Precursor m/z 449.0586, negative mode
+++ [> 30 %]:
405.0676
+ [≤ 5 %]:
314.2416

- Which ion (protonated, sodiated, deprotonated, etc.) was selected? [M+HCOO]-
- Best-fit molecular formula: C19H17ClN2O4S
- Ion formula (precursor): C20H18ClN2O6S-
- Which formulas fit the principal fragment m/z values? 405.0676 C19H18ClN2O4S-
- Name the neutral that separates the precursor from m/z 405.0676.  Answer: CO2
- Give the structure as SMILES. O=c1ccc2cc(S(=O)(=O)N3CCN(c4ccc(Cl)cc4)CC3)ccc2o1
- Which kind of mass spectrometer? Bruker timsTOF Pro 2
- Which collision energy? 20 eV
- Collision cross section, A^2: 199.5
